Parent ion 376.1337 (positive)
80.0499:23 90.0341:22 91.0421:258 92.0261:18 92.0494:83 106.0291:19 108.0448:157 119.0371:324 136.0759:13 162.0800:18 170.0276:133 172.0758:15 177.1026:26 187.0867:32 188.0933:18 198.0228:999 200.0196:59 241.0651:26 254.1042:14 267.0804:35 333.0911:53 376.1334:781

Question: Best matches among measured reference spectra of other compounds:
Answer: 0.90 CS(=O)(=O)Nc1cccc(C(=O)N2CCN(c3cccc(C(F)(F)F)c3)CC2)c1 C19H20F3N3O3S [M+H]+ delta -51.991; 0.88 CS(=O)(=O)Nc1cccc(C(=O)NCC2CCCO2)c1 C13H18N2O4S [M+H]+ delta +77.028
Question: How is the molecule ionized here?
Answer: [M+H]+
Question: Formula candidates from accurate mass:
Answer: C16H26NO5PS (-1.4 ppm), C18H21N3O4S (+3.1 ppm), C13H19ClF5N5 (+4.0 ppm); 101 CHNOPSFCl formulas within 10 ppm
Question: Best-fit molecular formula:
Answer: C18H21N3O4S
Question: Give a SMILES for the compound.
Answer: CS(=O)(=O)Nc1cccc(C(=O)N2CCN(c3ccccc3O)CC2)c1
Question: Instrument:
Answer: Bruker timsTOF Pro 2
Question: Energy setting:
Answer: stepped 20/40/60 eV
Question: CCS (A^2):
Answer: 189.0
